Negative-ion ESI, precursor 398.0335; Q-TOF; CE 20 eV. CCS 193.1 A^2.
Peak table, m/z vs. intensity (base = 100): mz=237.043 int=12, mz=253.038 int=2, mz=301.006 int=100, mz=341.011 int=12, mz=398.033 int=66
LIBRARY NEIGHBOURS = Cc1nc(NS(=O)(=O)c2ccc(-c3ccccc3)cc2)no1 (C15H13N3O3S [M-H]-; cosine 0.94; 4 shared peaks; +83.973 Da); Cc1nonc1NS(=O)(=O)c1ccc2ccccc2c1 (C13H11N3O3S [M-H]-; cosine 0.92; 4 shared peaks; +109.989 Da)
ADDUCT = [M-H]-
FORMULA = C14H14ClN5O5S
FRAGMENTS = 301.006 C11H10ClN2O4S-, 237.043 C11H10ClN2O2-
RDBE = 10
GROUPS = ester; sulfonamide; pyridine; aryl chloride
SMILES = CCOC(=O)c1c(Cl)c2ncc(S(=O)(=O)Nc3noc(C)n3)cc2n1C
